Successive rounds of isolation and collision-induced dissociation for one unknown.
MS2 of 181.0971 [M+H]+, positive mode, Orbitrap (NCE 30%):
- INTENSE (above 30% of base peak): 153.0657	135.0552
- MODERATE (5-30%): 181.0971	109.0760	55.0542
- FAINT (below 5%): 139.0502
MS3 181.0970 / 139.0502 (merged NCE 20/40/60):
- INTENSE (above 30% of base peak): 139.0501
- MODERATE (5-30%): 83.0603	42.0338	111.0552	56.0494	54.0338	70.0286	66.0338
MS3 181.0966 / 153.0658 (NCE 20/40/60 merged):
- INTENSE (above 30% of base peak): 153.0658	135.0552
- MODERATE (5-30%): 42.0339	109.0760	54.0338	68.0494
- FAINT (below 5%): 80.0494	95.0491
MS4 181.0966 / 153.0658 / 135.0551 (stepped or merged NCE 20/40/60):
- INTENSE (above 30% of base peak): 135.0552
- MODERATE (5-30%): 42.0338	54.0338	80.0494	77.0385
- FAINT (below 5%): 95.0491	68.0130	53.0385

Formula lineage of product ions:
C9H13N2O2+, minus C3H6 gives C6H7N2O2+
C9H13N2O2+, minus C2H4 gives C7H9N2O2+, minus H2O gives C7H7N2O+
So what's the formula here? C9H12N2O2. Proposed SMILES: OC(=O)c1cn(C)nc1C1CCC1. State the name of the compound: 3-cyclobutyl-1-methyl-1H-pyrazole-4-carboxylic acid.
